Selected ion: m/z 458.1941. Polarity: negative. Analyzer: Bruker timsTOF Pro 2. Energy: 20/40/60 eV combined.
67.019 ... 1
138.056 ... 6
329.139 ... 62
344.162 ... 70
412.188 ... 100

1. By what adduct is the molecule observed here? [M+HCOO]-
2. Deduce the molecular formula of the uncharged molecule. C22H27N3O5
3. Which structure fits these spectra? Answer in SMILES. CCOc1ccccc1C(=O)N1CCC(NC(=O)CN(C)C(=O)c2ccco2)CC1
